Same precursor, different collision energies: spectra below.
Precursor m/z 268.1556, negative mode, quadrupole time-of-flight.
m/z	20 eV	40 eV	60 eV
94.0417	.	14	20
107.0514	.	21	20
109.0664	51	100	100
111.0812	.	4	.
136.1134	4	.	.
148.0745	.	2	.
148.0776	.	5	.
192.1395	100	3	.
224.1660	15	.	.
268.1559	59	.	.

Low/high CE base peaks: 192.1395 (C12H18NO-) / 109.0664 (C7H9O-).
Q: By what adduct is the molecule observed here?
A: [M-H]-
Q: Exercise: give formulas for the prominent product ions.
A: 224.1660 C13H22NO2-, 192.1395 C12H18NO-, 109.0664 C7H9O-, 107.0514 C7H7O-, 94.0417 C6H6O-
Q: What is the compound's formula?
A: C14H23NO4
Q: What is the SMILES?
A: C=C(C)CC(C)C(=O)N1CCC(COC)(C(=O)O)C1
